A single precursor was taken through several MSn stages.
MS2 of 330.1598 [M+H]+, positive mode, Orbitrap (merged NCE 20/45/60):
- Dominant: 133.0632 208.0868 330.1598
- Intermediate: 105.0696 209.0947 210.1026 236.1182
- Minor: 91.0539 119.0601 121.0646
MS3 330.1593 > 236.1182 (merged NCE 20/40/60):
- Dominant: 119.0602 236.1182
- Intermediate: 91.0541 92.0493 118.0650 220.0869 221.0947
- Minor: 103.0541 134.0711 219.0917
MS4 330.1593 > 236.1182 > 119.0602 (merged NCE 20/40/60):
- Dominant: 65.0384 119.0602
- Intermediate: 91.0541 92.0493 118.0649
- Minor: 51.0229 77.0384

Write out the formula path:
C21H20N3O+ -(C6H6O)-> C15H14N3+ -(C8H7N)-> C7H7N2+
Question: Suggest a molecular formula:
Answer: C21H19N3O
Question: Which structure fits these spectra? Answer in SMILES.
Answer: c1ccc(Nc2nc3ccccc3n2CCOc2ccccc2)cc1
